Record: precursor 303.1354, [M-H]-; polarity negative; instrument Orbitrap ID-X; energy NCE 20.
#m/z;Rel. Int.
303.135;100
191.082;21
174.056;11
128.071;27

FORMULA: C16H20N2O4
FRAGMENTS: 191.082 C10H11N2O2-, 174.056 C10H8NO2-, 128.071 C6H10NO2-
SMILES: Cc1cccc(C(=O)NCC(=O)NCC2(C(=O)O)CCC2)c1
